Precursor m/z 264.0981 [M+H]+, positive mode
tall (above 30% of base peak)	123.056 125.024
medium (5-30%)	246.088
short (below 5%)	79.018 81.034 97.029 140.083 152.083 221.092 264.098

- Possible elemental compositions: C12H13N3O4 (+0.8 ppm), C15H12F3N (-5.2 ppm), C10H18NO5P (-5.5 ppm); 20 CHNOPSFCl formulas within 10 ppm
- Formula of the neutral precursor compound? C12H13N3O4
- Write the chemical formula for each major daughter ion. 246.088 C12H12N3O3+; 125.024 C6H5O3+; 123.056 C6H7N2O+
- Substructures: carboxylic acid; amide; furan; pyrazole
- Tentative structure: Cc1cc(C(=O)NCc2ccc(C(=O)O)o2)nn1C
- Instrument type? Bruker timsTOF Pro 2
- CE: 20 eV
- Collision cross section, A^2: 154.7
